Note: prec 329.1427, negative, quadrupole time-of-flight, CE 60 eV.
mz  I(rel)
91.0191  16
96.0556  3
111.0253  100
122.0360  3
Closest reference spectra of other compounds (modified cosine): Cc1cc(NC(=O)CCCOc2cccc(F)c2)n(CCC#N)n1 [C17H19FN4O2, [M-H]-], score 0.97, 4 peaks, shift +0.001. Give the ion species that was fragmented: [M-H]-. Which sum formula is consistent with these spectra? C17H19FN4O2. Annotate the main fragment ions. 122.0360 C5H4N3O-, 111.0253 C6H4FO-, 96.0556 C4H6N3-, 91.0191 C6H3O-. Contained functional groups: amide, nitrile, benzene ring, pyrazole, aryl fluoride. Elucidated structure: Cc1cc(NC(=O)CCCOc2ccccc2F)n(CCC#N)n1.
